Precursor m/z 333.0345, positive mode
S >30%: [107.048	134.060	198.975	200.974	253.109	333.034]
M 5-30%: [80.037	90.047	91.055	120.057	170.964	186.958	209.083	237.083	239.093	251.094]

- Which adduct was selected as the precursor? [M+H]+
- Which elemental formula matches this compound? C14H13BrN4O
- Peak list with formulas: 253.109 C14H13N4O+; 209.083 C12H9N4+; 198.975 C8H8BrO+; 134.060 C8H8NO+; 120.057 C6H6N3+; 107.048 C7H7O+; 91.055 C7H7+; 90.047 C7H6+
- Which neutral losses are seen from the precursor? BrH (hydrogen bromide) to 253.109
- What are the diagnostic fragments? 91.055 = benzyl/tropylium
- 2D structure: c12cn[nH]c1ncc(NCc1cc(OC)ccc1Br)c2
- Which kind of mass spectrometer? Bruker timsTOF Pro 2
- Which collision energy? 20/40/60 eV combined
- Collision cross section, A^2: 169.3
